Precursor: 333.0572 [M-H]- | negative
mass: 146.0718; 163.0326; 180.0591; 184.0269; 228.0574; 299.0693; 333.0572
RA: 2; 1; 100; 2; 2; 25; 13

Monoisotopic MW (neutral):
334.0655
What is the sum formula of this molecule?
C15H15ClN4OS
Molecular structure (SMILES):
Cc1ccc(NC(=S)NNC(=O)Nc2ccc(Cl)cc2)cc1
Substance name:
N-(4-chlorophenyl)-2-(4-toluidinocarbothioyl)hydrazinecarboxamide
MS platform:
Orbitrap ID-X
Energy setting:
NCE 15%
